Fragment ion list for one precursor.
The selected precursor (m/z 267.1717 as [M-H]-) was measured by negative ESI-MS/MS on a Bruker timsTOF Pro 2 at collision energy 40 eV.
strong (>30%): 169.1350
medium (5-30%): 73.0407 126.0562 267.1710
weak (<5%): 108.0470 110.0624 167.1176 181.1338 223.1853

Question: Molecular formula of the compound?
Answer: C14H24N2O3
Question: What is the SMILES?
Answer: O=C(CN1CCC(C(=O)O)C1)NC1CCCCCC1
